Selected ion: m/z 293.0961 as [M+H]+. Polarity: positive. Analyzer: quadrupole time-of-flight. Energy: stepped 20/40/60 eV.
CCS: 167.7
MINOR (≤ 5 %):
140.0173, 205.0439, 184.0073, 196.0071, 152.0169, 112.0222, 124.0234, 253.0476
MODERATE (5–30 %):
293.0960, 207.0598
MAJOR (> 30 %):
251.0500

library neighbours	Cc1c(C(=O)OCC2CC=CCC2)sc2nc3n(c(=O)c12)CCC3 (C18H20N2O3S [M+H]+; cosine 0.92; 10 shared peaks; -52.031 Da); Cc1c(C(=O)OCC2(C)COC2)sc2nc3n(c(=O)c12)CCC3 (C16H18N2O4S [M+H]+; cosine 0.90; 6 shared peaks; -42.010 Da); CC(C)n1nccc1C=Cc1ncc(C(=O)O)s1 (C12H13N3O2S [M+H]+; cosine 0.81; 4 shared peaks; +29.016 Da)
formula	C14H16N2O3S
groups	ester, thiophene, pyrimidine
name	propan-2-yl 4-methyl-2-oxo-6-thia-1,8-diazatricyclo[7.3.0.0,3,7]dodeca-3(7),4,8-triene-5-carboxylate
smiles	s1c(C(=O)OC(C)C)c(C)c2c(=O)n3c(nc12)CCC3
